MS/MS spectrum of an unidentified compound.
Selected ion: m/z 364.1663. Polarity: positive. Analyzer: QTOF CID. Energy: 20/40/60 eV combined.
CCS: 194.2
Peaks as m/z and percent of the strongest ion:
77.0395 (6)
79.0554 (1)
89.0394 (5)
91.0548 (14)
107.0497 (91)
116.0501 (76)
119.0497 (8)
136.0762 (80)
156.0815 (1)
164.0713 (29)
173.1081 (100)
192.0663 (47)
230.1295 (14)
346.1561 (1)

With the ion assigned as [M+H]+, the free molecule has mass 364.1663 - 1.0073 = 363.1590.
A 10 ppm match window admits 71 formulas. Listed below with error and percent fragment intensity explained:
C14H21N9OS +0.1 ppm, 100%
C18H22FN3O4 -1.1 ppm, 100%
C21H21N3O3 +2.0 ppm, 100%
C19H26NO4P -2.5 ppm, 100%
C20H26ClNO3 -3.0 ppm, 100%
Coverage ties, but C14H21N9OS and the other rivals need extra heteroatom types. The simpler C21H21N3O3 is right (+2.0 ppm; RDBE 13).
Interpretation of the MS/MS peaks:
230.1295 C13H16N3O+, loss of C8H6O2
192.0663 C10H10NO3+, loss of C11H12N2
173.1081 C11H13N2+, loss of C10H9NO3
164.0713 C9H10NO2+, loss of C12H12N2O
136.0762 C8H10NO+, loss of C13H12N2O2
116.0501 C8H6N+, loss of C13H16N2O3
107.0497 C7H7O+, loss of C14H15N3O2; hydroxybenzyl
Substructures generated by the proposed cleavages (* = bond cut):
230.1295 *NCC(=O)N(Cc1ccc(C#N)cc1)C1CC1
192.0663 *C(=O)CNC(=O)Cc1ccc(O)cc1
173.1081 *N(Cc1ccc(C#N)cc1)C1CC1
164.0713 *CNC(=O)Cc1ccc(O)cc1
So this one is N-[(4-cyanophenyl)methyl]-N-cyclopropyl-2-[2-(4-hydroxyphenyl)acetamido]acetamide, C21H21N3O3, with SMILES N#Cc1ccc(CN(C(=O)CNC(=O)Cc2ccc(O)cc2)C2CC2)cc1.
